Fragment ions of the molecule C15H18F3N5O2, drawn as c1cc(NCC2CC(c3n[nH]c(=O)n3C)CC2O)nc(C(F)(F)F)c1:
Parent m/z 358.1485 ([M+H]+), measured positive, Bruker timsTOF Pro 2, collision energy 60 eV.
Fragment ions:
'77.039','78' [C6H5+]
'78.033','9' [C5H4N+]
'79.055','31'
'91.055','11'
'94.066','16'
'100.052','12' [C3H6N3O+]
'105.044','10' [C6H5N2+]
'106.066','10'
'112.051','21'
'121.077','14'
'128.031','47'
'135.092','10'
'143.041','14' [C6H5F2N2+]
'146.022','18' [C6H3F3N+]
'150.067','21'
'155.042','100'
'162.067','27'
'163.074','25'
'175.049','35' [C7H6F3N2+]
'178.097','18' [C9H12N3O+]
CCS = 183.9
